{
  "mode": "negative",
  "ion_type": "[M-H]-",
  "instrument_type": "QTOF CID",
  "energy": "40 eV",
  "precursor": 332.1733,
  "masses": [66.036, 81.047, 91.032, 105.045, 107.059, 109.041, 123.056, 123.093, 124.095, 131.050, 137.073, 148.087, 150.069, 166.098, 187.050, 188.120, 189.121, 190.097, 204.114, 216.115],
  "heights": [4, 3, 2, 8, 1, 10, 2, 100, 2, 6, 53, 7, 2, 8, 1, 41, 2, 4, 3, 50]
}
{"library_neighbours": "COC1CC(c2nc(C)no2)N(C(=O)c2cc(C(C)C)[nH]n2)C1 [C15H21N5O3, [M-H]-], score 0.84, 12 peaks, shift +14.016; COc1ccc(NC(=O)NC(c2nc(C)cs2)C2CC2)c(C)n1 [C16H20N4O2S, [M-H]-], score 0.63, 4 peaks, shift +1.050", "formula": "C16H23N5O3", "rdbe": "8", "smiles": "COC1CC(c2nc(C)no2)N(C(=O)c2cc(CC(C)C)n[nH]2)C1"}
